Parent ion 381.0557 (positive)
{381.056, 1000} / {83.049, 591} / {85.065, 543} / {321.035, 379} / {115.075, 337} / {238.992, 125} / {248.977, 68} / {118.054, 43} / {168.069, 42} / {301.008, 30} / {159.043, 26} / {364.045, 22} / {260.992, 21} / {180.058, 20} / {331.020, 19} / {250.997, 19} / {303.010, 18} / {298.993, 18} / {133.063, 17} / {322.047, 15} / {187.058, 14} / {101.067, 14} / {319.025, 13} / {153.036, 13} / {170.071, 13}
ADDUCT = [M+H]+
FORMULA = C15H17BrN4O3
PRECURSOR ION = C15H18BrN4O3+
SMILES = COC(C(=O)Nc1cc(Br)ccc1-n1cncn1)C1CCOC1
INSTRUMENT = Bruker timsTOF Pro 2
COLLISION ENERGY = 20/40/60 eV combined
CCS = 174.5
